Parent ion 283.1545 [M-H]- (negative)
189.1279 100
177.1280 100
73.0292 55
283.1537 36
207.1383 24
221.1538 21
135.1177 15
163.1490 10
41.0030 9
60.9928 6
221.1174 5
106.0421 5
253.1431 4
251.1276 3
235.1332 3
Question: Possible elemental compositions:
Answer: C13H26F2O2S (-1.3 ppm), C9H17FN10 (-1.4 ppm), C15H24O5 (-2.1 ppm); 9 CHNOPSFCl formulas within 5 ppm
Question: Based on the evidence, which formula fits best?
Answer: C15H24O5
Question: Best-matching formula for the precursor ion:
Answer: C15H23O5-
Question: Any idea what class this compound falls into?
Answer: Fatty Acyls / Fatty acids and conjugates
Question: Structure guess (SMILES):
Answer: CCCC=CC=CC(CCC(=O)OC)C(CO)C(=O)O
Question: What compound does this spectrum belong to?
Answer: (4E,6E)-2-(hydroxymethyl)-3-(3-methoxy-3-oxopropyl)deca-4,6-dienoic acid
Question: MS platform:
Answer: Orbitrap ID-X
Question: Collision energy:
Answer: 20% (normalized)
